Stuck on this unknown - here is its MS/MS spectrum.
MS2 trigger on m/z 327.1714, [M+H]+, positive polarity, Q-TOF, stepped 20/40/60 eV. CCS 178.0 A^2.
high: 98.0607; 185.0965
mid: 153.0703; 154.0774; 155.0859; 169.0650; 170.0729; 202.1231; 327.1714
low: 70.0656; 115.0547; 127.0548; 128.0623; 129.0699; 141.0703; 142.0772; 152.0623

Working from [M+H]+: M = 327.1714 - 1.0073 = 326.1641 Da.
10 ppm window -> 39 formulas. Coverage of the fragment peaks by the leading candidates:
C19H22N2O3 +3.3 ppm, 99%
C10H27N6O2PS -3.9 ppm, 94%
C13H23N6O2P +6.5 ppm, 90%
C14H20F2N6O -7.8 ppm, 91%
Fragments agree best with C19H22N2O3, which has 10 rings plus double bonds and a +3.3 ppm error.
Interpreting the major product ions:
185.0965 C13H13O+, loss of C6H10N2O2
170.0729 C12H10O+, loss of C7H13N2O2
155.0859 C12H11+, loss of C7H12N2O3
153.0703 C12H9+, loss of C7H14N2O3
98.0607 C5H8NO+, loss of C14H15NO2
Fragment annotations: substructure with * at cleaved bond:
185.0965 *CCc1c(OC)ccc2ccccc12
170.0729 *Cc1c(OC)ccc2ccccc12
155.0859 *CCc1c(*)ccc2ccccc12
153.0703 *CCc1c(*)ccc2ccccc12
Final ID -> COc1ccc2ccccc2c1CCNC(=O)C1CCC(=O)N1C | C19H22N2O3
